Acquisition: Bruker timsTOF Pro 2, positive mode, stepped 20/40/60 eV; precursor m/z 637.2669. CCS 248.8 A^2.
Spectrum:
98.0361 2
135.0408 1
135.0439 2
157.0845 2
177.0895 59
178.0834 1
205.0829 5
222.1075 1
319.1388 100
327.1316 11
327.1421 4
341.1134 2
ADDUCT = [2M+H]+
FORMULA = C13H17F3N4O2
SMILES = Nc1nnc(CNC(=O)C23CCC(C(F)(F)F)(CC2)CC3)o1
